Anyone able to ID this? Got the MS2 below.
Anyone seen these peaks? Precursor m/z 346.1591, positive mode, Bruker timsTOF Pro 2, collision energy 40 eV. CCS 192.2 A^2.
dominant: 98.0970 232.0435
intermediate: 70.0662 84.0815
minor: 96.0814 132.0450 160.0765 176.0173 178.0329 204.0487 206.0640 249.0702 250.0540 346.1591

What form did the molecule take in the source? [M+H]+
What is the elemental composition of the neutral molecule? C18H23N3O2S
Report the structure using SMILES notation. CCOc1ccc(-c2nc(C(=O)NCC3CCCN3C)cs2)cc1
